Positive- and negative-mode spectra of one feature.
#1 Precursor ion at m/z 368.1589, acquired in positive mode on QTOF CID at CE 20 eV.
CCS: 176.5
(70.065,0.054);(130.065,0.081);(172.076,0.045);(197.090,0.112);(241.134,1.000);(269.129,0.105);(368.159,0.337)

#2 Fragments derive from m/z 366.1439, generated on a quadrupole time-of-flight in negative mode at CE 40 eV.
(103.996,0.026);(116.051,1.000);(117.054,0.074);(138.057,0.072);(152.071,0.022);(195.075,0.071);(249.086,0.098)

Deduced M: 367.1516 from 368.1589 as [M+H]+, 367.1512 from 366.1439 as [M-H]-.
FORMULA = C18H20F3N3O2
FRAGMENTS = from the [M+H]+ precursor, 269.129 C16H17N2O2+, 241.134 C15H17N2O+, 197.090 C7H12F3N2O+, 130.065 C9H8N+, 70.065 C4H8N+
SMILES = O=C(NCC(F)(F)F)C1CCCN1C(=O)CCn1ccc2ccccc21
